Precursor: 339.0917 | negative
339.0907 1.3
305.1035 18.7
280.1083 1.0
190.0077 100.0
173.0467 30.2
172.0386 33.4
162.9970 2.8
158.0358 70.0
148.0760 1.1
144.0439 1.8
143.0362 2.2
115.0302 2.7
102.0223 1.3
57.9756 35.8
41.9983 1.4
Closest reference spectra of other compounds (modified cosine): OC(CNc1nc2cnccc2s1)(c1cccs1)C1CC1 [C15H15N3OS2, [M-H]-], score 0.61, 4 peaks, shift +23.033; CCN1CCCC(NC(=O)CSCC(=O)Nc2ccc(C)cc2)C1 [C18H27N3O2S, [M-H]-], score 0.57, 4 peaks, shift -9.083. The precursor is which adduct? [M-H]-. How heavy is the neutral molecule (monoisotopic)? 340.0994. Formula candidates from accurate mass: C7H20ClF2N6O3P (-0.4 ppm), C17H16N4O2S (-1.2 ppm), C11H21ClF4N2OS (-2.8 ppm); 43 CHNOPSFCl formulas within 5 ppm. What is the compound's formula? C17H16N4O2S. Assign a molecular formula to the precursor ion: C17H15N4O2S-. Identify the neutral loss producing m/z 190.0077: C9H11NO. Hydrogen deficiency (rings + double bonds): 12. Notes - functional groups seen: amide; aniline nitrogen; benzene ring; imidazole. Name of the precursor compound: 4-ethyl-N-[(2-oxo-2,3-dihydro-1H-benzimidazol-5-yl)carbamothioyl]benzamide. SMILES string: CCc1ccc(C(=O)NC(=S)Nc2ccc3[nH]c(=O)[nH]c3c2)cc1. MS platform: Orbitrap ID-X, MSn scans merged into one pseudo-MS2. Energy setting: NCE 15/20/40/60 merged.
